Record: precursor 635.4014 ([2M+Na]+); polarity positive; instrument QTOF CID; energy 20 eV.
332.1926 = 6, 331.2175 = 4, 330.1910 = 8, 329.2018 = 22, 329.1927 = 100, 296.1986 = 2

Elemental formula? C16H26N4O2
